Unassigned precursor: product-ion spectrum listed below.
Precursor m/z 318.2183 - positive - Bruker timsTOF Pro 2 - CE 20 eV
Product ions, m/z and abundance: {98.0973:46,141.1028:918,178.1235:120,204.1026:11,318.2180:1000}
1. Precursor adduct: [M+H]+
2. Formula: C18H27N3O2
3. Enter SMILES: CN1CCC(NC(=O)N2CCOC(Cc3ccccc3)C2)CC1
